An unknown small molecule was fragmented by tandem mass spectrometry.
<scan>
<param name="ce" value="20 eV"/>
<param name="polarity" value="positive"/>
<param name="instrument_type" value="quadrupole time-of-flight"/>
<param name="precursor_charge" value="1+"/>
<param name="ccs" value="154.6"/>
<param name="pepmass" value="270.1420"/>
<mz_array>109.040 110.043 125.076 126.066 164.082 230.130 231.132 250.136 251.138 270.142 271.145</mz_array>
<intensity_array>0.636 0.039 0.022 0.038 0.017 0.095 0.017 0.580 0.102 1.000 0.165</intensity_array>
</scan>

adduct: [M+H]+
formula: C13H17F2N3O
smiles: Cn1ccc(C(=O)N2C3CCCC2CC(F)(F)C3)n1
